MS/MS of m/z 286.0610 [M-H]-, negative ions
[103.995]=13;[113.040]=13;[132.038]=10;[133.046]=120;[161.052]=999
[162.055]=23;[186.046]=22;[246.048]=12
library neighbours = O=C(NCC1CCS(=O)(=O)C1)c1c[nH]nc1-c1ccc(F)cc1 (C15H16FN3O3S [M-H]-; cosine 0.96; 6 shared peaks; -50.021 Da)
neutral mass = 287.0682
candidate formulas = C12H9F4N3O (+0.4 ppm), C11H14ClN3O4 (+3.5 ppm), C10H14N3O5P (+4.1 ppm), C17H9N3O2 (-4.2 ppm), C11H14ClF4NO (-6.0 ppm); 41 CHNOPSFCl formulas within 10 ppm
formula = C12H9F4N3O
groups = amide; benzene ring; pyrazole; trifluoromethyl; aryl fluoride
smiles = O=C(NCC(F)(F)F)c1c[nH]nc1-c1ccc(F)cc1
instrument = Bruker timsTOF Pro 2
collision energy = 40 eV
ccs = 157.3
